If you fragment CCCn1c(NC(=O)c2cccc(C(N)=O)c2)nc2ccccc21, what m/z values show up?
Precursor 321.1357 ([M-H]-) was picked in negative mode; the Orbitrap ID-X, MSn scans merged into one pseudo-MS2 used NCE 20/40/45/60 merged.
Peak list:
41.998 0.158
120.045 0.050
131.049 0.028
132.057 0.108
158.036 0.731
236.082 0.242
278.129 0.025
279.088 0.080
321.134 1.000
